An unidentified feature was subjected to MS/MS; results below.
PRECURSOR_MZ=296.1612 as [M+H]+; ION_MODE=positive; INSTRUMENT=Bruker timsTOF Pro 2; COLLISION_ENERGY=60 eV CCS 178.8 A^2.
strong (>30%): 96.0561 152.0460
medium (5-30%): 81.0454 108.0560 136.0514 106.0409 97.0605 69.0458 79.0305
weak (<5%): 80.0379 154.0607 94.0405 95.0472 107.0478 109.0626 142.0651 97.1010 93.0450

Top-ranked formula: C14H21N3O4
Structure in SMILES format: CC1CCCC(OCC(=O)Nc2ccn(CC(=O)O)n2)C1
